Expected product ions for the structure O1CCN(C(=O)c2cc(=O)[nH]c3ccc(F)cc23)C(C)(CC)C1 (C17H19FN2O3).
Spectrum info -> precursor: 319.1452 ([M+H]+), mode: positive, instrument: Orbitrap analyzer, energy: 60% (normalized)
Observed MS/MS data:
abundant: 134.040 [C8H5FN+] | less abundant: 190.030 [C10H5FNO2+], 177.059, 164.051 [C9H7FNO+], 162.035 [C9H5FNO+], 69.070 [C5H9+], 41.039 [C3H5+]
